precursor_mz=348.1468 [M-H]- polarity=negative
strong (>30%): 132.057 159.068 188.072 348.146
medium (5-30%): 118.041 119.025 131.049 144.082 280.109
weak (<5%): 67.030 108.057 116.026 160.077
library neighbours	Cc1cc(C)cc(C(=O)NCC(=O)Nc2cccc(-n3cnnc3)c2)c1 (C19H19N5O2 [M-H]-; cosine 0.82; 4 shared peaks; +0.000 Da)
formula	C19H19N5O2
fragments	188.072 C11H10NO2-; 159.068 C8H7N4-; 132.057 C7H6N3-
groups	amide; benzene ring; pyridine; pyrazole
smiles	Cc1cc(C)cc(C(=O)NCC(=O)Nc2cccnc2-n2cccn2)c1
instrument	Bruker timsTOF Pro 2
collision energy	stepped 20/40/60 eV
ccs	186.5
